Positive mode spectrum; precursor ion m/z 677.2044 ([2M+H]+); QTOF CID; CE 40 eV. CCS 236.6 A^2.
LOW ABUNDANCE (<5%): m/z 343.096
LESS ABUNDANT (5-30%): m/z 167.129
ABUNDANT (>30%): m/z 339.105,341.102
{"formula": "C15H19ClN4OS", "fragments": "339.105 C15H20ClN4OS+, 167.129 C8H15N4+", "smiles": "C(NC(=O)CCc1ccc(Cl)s1)c1nnc2n1CCCCC2"}
